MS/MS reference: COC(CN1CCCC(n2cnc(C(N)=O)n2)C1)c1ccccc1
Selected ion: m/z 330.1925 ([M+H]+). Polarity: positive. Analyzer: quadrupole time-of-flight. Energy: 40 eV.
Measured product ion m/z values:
STRONG: 186.128 [C13H16N+] | MEDIUM: 184.113 [C13H14N+]	158.097 [C11H12N+]	117.070 [C9H9+]	115.055 [C9H7+]	105.070 [C8H9+]	91.055 [C7H7+] | WEAK: 218.155 [C14H20NO+]	170.097 [C12H12N+]	144.081 [C10H10N+]	143.078	141.070 [C11H9+]	135.081 [C9H11O+]	130.066 [C9H8N+]	103.055 [C8H7+]
Collision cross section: 178.8
